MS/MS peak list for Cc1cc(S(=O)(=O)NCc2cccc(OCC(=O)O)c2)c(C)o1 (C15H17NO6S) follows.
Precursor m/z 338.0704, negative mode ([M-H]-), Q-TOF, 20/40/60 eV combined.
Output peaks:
WEAK (below 5%): 97.066 [C6H9O-]	118.029 [C7H4NO-]	120.045 [C7H6NO-]	184.008 [C7H6NO3S-]	294.082 [C14H16NO4S-]
MEDIUM (5-30%): 79.982 [H2NO2S-]	122.061 [C7H8NO-]	168.012 [C7H6NO2S-]	174.023 [C6H8NO3S-]	186.023 [C7H8NO3S-]	338.071 [C15H16NO6S-]
STRONG (above 30% of base peak): 280.066 [C13H14NO4S-]
